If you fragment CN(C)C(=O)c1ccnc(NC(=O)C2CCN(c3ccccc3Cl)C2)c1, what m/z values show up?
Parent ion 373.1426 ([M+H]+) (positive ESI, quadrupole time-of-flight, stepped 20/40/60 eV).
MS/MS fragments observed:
166.098|100
208.053|60
373.143|53
246.124|43
180.058|37
138.011|23
149.071|13
355.132|11
